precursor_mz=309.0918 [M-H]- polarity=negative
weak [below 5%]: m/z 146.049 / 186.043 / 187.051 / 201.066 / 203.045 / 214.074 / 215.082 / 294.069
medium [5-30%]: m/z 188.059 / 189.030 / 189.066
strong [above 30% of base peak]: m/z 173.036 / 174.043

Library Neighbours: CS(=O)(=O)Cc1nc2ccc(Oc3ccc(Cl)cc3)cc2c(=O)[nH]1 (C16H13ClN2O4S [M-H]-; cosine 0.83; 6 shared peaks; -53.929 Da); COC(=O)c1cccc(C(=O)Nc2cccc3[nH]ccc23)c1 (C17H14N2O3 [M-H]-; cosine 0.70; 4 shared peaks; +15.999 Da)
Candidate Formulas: C14H18N2O4S (+1.1 ppm), C7H13ClF2N10 (+3.1 ppm), C9H13F3N6O3 (-3.4 ppm), C16H16F2O4 (-8.3 ppm); 56 CHNOPSFCl formulas within 10 ppm
Formula: C14H18N2O4S
Smiles: CCCCS(=O)(=O)Cc1nc2ccc(OC)cc2c(=O)[nH]1
Instrument: Bruker timsTOF Pro 2
Collision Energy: 40 eV
Ccs: 172.3
